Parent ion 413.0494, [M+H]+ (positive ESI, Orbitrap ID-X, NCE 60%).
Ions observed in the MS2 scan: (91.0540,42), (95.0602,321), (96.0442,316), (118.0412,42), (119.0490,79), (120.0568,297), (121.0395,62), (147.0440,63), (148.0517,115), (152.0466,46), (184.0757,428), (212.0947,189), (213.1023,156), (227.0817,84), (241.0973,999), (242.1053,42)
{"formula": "C20H17BrN2O3", "smiles": "COc1ccc(C(=O)Nc2cccnc2)cc1COc1ccccc1Br"}
